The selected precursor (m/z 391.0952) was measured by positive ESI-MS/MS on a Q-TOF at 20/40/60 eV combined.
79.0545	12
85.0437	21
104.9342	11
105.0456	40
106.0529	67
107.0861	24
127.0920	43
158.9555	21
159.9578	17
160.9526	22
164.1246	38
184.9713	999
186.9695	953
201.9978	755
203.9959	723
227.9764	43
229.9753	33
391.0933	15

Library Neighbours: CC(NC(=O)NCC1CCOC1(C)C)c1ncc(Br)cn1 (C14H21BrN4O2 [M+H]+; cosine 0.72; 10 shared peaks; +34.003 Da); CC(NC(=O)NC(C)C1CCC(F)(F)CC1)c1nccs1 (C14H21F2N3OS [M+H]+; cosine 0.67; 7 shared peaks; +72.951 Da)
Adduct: [M+H]+
Neutral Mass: 390.0867
Formula: C15H21BrF2N4O
Fragments: 201.9978 C6H9BrN3+; 184.9713 C6H6BrN2+; 106.0529 C6H6N2+
Rdbe: 6
Smiles: CC(NC(=O)NC(C)C1CCC(F)(F)CC1)c1ncc(Br)cn1
